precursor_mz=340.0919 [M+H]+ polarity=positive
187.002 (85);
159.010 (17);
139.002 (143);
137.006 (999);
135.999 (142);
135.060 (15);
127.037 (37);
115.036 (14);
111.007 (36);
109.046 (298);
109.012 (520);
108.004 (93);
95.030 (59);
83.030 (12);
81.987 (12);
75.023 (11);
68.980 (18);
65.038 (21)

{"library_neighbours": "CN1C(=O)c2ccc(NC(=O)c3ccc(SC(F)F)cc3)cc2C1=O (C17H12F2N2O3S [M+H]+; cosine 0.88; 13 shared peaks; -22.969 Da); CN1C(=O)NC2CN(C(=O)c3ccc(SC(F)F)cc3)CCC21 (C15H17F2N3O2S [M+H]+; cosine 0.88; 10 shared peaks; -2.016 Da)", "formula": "C15H15F2N3O2S", "smiles": "O=C(c1ccc(SC(F)F)cc1)N1CCC(c2nc(C)no2)C1", "instrument": "Bruker timsTOF Pro 2", "collision_energy": "60 eV", "ccs": "177.8"}
